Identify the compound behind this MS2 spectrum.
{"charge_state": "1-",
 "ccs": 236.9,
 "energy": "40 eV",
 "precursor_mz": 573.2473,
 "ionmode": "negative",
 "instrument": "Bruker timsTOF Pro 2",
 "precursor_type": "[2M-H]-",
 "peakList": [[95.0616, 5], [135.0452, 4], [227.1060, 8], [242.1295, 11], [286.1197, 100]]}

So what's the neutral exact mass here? 287.1270
Fragment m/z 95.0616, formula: C5H7N2-
Chemical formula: C15H17N3O3
Rings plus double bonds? 9
Which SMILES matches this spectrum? Cc1cc(C(=O)NCCc2ccc(C(=O)O)cc2)n(C)n1
